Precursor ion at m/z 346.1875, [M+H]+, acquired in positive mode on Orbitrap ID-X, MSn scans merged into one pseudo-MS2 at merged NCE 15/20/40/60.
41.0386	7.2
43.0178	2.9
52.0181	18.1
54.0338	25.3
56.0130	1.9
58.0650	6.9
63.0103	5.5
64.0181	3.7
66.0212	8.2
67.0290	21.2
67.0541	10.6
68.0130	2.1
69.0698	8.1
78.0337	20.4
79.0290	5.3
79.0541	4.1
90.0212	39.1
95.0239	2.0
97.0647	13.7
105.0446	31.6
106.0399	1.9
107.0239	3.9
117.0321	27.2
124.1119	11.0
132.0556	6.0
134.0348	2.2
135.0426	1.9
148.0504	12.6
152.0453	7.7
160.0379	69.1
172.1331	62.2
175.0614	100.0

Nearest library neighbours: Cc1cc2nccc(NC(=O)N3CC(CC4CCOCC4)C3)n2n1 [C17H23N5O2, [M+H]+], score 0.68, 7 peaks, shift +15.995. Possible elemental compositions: C17H23N5O3 (+0.4 ppm), C11H29Cl2N7O (-2.4 ppm), C16H28ClN3O3 (-4.9 ppm); 20 CHNOPSFCl formulas within 5 ppm. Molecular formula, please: C17H23N5O3. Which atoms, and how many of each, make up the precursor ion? C17H24N5O3+. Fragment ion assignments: 175.0614 C8H7N4O+, 172.1331 C9H18NO2+, 160.0379 C7H4N4O+. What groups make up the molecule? urea, morpholine, pyrazole, pyrimidine. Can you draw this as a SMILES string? Cc1cc2nccc(NC(=O)N3CC(C)OC4(CCOCC4)C3)n2n1.
